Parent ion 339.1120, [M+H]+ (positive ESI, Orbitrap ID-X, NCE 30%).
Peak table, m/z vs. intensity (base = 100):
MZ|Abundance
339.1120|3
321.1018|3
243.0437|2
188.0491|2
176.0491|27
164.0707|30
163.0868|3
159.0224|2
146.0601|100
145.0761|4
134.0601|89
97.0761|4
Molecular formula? C14H18N4O4S
Inferred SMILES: Cc1cnn(C)c1S(=O)(=O)NCC(Cc1ccccn1)C(=O)O
